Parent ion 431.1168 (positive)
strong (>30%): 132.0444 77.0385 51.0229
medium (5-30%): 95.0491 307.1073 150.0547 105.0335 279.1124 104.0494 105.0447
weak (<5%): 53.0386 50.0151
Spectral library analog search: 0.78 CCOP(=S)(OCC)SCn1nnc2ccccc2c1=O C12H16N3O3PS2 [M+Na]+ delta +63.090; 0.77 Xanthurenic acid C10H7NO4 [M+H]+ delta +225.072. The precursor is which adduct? [M+H]+. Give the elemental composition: C23H18N4O3S. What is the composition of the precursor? C23H19N4O3S+. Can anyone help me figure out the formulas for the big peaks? 279.1124 C17H15N2O2+, 77.0385 C6H5+. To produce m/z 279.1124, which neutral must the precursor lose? C6H4N2OS. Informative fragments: 77.0385 = phenyl. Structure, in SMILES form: Cc1ccc(C)c(-n2c(=O)c3ccccc3n(Cc3nc(-c4cccs4)no3)c2=O)c1. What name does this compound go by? 3-(2,5-dimethylphenyl)-1-((3-(thiophen-2-yl)-1,2,4-oxadiazol-5-yl)methyl)quinazoline-2,4(1H,3H)-dione. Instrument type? Orbitrap ID-X, MSn scans merged into one pseudo-MS2. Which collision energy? NCE 20/30/40/60 merged.
